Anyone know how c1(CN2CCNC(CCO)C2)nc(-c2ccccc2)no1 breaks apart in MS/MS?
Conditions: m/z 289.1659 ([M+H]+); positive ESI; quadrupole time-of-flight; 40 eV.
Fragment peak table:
[70.065, 0.055; 72.081, 0.041; 82.065, 0.054; 84.081, 0.048; 97.077, 0.097; 98.084, 1.000; 100.076, 0.202; 113.108, 0.901; 114.092, 0.053; 125.108, 0.109; 128.095, 0.343; 143.119, 0.826]
Ion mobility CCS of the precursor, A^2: 169.9
